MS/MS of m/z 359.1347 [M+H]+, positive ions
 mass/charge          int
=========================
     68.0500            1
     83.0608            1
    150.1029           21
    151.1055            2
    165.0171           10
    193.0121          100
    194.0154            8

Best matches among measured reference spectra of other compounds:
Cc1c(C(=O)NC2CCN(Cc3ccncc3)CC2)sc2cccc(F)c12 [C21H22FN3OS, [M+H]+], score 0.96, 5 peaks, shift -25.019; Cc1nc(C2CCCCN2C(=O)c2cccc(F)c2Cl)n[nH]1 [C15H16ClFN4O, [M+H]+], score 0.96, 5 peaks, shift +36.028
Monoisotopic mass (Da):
358.1264
Which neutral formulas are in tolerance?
C17H18N4O5 (-0.8 ppm), C10H21ClF2N8S (+2.2 ppm), C18H19FN4OS (+3.0 ppm), C13H24ClFN2O6 (-9.1 ppm); 91 CHNOPSFCl formulas within 10 ppm
From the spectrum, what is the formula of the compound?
C18H19FN4OS
Proposed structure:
CCc1nc2n(n1)CCCC2NC(=O)c1sc2cccc(F)c2c1C
Instrument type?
Bruker timsTOF Pro 2
Which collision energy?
40 eV
CCS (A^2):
186.7
